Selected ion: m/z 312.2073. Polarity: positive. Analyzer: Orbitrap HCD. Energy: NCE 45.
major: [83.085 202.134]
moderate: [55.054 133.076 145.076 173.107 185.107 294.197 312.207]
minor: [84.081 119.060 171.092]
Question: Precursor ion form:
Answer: [M+H]+
Question: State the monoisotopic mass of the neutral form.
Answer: 311.1998
Question: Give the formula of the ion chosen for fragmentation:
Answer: C19H26N3O+
Question: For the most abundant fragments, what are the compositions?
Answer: 202.134 C12H16N3+, 185.107 C12H13N2+, 83.085 C6H11+
Question: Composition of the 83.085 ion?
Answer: C6H11+
Question: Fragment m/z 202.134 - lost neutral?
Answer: C7H10O
Question: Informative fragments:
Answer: 84.081 = tetrahydropyridinium (piperidine type)
Question: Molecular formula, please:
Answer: C19H25N3O
Question: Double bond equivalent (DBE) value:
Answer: 9
Question: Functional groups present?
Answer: amide, benzene ring, piperidine, imidazole
Question: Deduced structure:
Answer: O=C(C1CCCCC1)N1CCCC(c2nc3ccccc3[nH]2)C1
